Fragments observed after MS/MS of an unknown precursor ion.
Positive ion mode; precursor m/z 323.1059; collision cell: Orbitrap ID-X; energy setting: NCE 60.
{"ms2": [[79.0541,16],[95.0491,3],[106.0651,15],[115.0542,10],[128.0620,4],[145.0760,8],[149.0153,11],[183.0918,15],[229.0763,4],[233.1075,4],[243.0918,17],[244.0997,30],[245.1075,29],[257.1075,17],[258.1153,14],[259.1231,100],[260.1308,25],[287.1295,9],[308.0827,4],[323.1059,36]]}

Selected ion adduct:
[M+H]+
Formula:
C18H15ClN4
Which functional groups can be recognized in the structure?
aniline nitrogen, benzene ring, aryl chloride
What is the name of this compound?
7-chloro-8,10-dimethyl-3-phenyl-5,10-dihydropyridazino[3,4-b]quinoxaline
Proposed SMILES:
Cc1cc2c(cc1Cl)Nc1cc(-c3ccccc3)nnc1N2C
